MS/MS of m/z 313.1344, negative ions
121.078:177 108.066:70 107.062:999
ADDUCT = [M-H]-
FORMULA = C13H22N4O3S
FRAGMENTS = 121.078 C7H9N2-, 107.062 C6H7N2-
NAME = 1-{4-[(5-tert-butyl-1H-pyrazol-4-yl)sulfonyl]piperazin-1-yl}ethan-1-one
SMILES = [nH]1ncc(S(=O)(=O)N2CCN(C(C)=O)CC2)c1C(C)(C)C
INSTRUMENT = Bruker timsTOF Pro 2
COLLISION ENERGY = 60 eV
CCS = 172.4
